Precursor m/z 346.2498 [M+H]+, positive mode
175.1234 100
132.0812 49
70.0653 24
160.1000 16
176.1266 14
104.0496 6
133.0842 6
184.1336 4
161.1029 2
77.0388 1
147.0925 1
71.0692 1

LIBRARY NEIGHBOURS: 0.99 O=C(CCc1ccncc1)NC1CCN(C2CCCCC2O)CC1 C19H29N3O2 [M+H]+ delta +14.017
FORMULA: C20H31N3O2
FRAGMENTS: 175.1234 C11H15N2+, 132.0812 C9H10N+, 70.0653 C4H8N+
SMILES: COCC1CCN(C(=O)CCN2CCN(c3ccccc3)CC2)CC1
INSTRUMENT: Bruker timsTOF Pro 2
COLLISION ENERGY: 40 eV
CCS: 194.6
